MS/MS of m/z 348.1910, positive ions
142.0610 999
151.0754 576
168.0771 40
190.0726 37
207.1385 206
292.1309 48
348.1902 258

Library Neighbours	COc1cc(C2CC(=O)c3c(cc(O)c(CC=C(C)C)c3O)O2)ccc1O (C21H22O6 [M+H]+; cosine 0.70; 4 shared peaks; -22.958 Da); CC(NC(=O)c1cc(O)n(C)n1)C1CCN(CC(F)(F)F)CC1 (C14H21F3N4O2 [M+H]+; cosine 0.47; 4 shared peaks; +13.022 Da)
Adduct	[M+H]+
Formula	C18H25N3O4
Smiles	CCCCOc1ccc(C(C)NC(=O)c2cc(=O)[nH]n2C)cc1OC
Instrument	Orbitrap ID-X
Collision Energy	NCE 20
